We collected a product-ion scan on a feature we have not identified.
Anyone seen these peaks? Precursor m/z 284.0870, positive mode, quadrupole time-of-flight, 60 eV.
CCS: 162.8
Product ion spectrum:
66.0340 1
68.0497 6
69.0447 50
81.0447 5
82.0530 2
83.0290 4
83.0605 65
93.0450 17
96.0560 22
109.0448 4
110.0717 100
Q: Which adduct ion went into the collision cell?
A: [M+H]+
Q: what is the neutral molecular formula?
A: C12H14FN3O2S
Q: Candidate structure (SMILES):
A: Cc1ccc(F)cc1S(=O)(=O)N(C)c1cnn(C)c1
